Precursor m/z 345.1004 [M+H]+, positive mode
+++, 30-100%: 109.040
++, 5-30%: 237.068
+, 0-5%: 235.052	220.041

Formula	C14H15F3N4OS
Smiles	Cc1cc(C(=O)N2CCC(c3nc(C(F)(F)F)cs3)CC2)[nH]n1
Instrument	Bruker timsTOF Pro 2
Collision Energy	40 eV
Ccs	173.0
